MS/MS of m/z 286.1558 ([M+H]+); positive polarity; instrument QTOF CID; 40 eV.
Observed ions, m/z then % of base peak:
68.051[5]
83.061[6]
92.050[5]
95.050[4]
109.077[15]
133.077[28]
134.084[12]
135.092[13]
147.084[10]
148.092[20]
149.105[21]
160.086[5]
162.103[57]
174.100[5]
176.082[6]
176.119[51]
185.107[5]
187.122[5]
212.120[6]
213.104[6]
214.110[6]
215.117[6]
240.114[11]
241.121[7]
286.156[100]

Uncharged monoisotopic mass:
285.1477
Precursor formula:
C16H20N3O2+
Fragmentation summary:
176.119 C10H14N3+; 162.103 C9H12N3+; 133.077 C8H9N2+
Annotation, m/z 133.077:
C8H9N2+
Loss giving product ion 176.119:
C6H6O2
Empirical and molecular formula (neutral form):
C16H19N3O2
Ring/double-bond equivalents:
9
Which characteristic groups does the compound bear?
aniline nitrogen, morpholine, furan, pyrimidine
Give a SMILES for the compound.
Cc1cc(N2CCOC(c3ccco3)C2)nc(C2CC2)n1
